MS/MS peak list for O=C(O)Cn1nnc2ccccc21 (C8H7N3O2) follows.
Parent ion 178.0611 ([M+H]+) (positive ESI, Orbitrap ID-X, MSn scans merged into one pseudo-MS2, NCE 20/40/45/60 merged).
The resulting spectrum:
abundant (>30%): [120.056 [C6H6N3+] 178.061 [C8H8N3O2+]]
less abundant (5-30%): [51.023 65.038 77.038 [C6H5+] 86.003 91.042 92.049 95.049 104.049 107.000]
low abundance (<5%): [63.023 105.045]
